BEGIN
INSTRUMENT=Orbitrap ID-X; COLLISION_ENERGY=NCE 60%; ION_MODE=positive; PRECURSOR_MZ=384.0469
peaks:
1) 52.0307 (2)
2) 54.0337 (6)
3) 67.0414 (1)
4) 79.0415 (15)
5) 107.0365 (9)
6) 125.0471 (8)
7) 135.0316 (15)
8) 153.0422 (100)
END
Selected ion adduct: [M+H]+
Which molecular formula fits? C15H8F7NO3
Annotate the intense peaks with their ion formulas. 153.0422 C7H7NO3+; 135.0316 C7H5NO2+; 125.0471 C6H7NO2+; 107.0365 C6H5NO+; 79.0415 C5H5N+
Predicted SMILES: O=C(O)c1cc(NCc2c(F)c(F)c(C(F)(F)F)c(F)c2F)ccc1O
Name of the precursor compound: Nelonemdaz
